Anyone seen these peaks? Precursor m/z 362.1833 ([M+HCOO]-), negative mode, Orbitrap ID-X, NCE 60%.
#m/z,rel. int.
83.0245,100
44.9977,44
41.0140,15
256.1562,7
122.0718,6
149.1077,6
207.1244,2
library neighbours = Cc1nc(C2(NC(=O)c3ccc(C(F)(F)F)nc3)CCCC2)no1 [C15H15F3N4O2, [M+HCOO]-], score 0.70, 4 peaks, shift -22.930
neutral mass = 317.1852
formula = C16H23N5O2
fragments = 256.1562 C14H18N5-; 149.1077 C9H13N2-; 122.0718 C6H8N3-; 83.0245 C3H3N2O-; 41.0140 CHN2-
smiles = Cc1nc(C(C)(C)NC(=O)c2cc(C3CCCCC3)[nH]n2)no1
name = 3-cyclohexyl-N-[2-(5-methyl-1,2,4-oxadiazol-3-yl)propan-2-yl]-1H-pyrazole-5-carboxamide
